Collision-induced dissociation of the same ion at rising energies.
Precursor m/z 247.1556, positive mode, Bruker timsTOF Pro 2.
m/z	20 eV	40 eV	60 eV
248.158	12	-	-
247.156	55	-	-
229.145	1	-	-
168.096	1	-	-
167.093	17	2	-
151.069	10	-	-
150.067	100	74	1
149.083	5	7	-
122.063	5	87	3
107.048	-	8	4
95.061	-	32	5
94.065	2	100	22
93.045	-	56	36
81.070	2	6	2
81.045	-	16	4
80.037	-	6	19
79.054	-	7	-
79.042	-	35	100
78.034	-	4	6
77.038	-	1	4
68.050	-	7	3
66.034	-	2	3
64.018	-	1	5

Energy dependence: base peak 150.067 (C7H8N3O+) at low CE -> 79.042 (C5H5N+) at high CE.
ADDUCT: [M+H-CH3OH]+
FRAGMENTS: 167.093 C7H11N4O+; 150.067 C7H8N3O+; 94.065 C6H8N+; 93.045 C5H5N2+; 81.045 C4H5N2+; 80.037 C4H4N2+; 79.042 C5H5N+
FORMULA: C14H22N4O2
SMILES: COC1(C(C)NC(=O)c2ccc(N(C)C)nn2)CCC1
